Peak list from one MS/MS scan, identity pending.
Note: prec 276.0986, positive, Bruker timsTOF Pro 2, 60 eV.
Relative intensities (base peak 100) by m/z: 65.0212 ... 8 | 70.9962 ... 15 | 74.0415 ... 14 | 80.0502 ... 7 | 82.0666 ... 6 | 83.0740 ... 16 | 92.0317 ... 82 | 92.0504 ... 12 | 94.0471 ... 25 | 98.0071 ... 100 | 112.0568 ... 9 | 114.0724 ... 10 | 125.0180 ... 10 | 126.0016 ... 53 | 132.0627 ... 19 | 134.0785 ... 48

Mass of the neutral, [M+H]+ basis: 276.0986 - 1.0073 = 275.0913 Da
Entry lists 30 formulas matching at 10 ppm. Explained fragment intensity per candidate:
C8H16F3N3O2S -0.8 ppm, 100%
C9H20F2NO2PS -2.6 ppm, 100%
C11H15F2N3OS +3.4 ppm, 100%
C8H13F4N3O3 +7.3 ppm, 98%
C6H18FN5O2S2 +9.9 ppm, 92%
Candidates C11H15F2N3OS and C8H16F3N3O2S explain the spectrum equally; C11H15F2N3OS is correct (+3.4 ppm, RDBE 5).
Assign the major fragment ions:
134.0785 C6H10F2N+, loss of C5H6N2OS
132.0627 C6H8F2N+, loss of C5H8N2OS
126.0016 C5H4NOS+, loss of C6H12F2N2
94.0471 C3H6F2N+, loss of C8H10N2OS
92.0317 C3H4F2N+, loss of C8H12N2OS
Our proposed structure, Cc1cc(C(=O)NC2CCN(CC(F)F)C2)ns1, matches the formula C11H15F2N3OS.
